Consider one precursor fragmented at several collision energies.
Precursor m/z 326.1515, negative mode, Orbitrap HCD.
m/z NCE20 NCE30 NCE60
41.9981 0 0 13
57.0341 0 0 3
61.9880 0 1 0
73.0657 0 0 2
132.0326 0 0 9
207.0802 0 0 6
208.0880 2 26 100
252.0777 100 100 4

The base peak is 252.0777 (C14H10N3O2-) when the collision energy is low and 208.0880 (C13H10N3-) when it is high.
Q: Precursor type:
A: [M-H]-
Q: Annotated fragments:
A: 252.0777 C14H10N3O2-, 208.0880 C13H10N3-, 41.9981 CNO-
Q: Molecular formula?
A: C18H21N3O3
Q: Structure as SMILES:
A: c1cccc(NC(=O)OC(C)(C)C)c1NC(=O)c1ccc(N)cc1
